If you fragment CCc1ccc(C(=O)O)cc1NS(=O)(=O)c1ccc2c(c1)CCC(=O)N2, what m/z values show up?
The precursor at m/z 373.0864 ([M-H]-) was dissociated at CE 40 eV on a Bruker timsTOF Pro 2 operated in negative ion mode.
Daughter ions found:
Mass	144.045	145.052	146.061	161.048	162.055	208.007	210.023	373.088
Rel. Int.	2	3	100	2	3	5	75	7
ann	C9H6NO-	-	C9H8NO-	-	C9H8NO2-	C9H6NO3S-	C9H8NO3S-	C18H17N2O5S-
Ion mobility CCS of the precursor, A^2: 187.7
